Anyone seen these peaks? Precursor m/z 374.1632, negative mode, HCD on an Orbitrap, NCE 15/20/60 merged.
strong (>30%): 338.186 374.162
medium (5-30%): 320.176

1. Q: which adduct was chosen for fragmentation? [M+Cl]-
2. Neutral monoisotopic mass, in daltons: 339.1947
3. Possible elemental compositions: C15H26ClN7 (-0.1 ppm), C12H29N5O4S (-0.7 ppm), C15H25F4N3O (+1.2 ppm), C20H25N3O2 (-2.6 ppm), C13H30FN5S2 (+3.3 ppm); 14 CHNOPSFCl formulas within 5 ppm
4. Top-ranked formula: C20H25N3O2
